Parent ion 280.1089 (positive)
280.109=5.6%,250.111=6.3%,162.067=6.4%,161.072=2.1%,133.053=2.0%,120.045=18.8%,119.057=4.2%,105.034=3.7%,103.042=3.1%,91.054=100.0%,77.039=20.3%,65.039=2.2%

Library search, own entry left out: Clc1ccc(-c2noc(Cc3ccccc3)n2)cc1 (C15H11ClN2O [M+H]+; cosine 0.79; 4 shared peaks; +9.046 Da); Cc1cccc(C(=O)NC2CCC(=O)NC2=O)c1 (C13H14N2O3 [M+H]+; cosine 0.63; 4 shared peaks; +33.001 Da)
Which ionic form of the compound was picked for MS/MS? [M+H]+
So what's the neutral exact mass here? 279.1008
Candidate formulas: C16H13N3O2 (+3.0 ppm), C12H19ClFNO3 (-7.6 ppm), C9H10FN9O (+8.6 ppm), C13H17N3O2S (-9.0 ppm); 25 CHNOPSFCl formulas within 10 ppm
What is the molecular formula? C16H13N3O2
Formula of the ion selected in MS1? C16H14N3O2+
Diagnostic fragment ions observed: 91.054 = benzyl/tropylium; 77.039 = phenyl
Output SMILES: O=C(Cc1ccccc1)Nc1nonc1-c1ccccc1
Exam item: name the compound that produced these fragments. 2-phenyl-N-(4-phenyl-1,2,5-oxadiazol-3-yl)acetamide
Instrument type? Bruker timsTOF Pro 2
Collision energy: stepped 20/40/60 eV
Collision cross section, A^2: 157.1
